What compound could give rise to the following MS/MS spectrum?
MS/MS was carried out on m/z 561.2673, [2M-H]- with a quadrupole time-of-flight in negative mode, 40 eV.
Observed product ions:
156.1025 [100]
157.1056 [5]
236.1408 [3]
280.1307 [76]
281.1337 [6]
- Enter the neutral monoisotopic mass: 281.1376
- Formula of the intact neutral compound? C13H19N3O4
- Groups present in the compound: carboxylic acid; amide; pyrazole
- Annotated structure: O=C(O)Cn1ccc(NC(=O)CCC2CCOCC2)n1
